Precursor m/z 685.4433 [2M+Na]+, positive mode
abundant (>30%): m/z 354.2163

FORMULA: C19H29N3O2
INSTRUMENT: Bruker timsTOF Pro 2
COLLISION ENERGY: 40 eV
CCS: 274.7
